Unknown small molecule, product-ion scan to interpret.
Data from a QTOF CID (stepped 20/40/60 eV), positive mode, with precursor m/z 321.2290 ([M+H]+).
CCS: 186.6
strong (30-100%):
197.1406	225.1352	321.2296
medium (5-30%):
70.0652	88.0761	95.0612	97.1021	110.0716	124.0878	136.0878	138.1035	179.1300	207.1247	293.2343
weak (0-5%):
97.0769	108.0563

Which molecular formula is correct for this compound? C17H28N4O2. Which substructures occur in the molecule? lactam; tertiary amine; piperazine; pyrazole. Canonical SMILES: Cn1cc(N2CCN(CCOC3CCCCCC3)CC2=O)cn1.
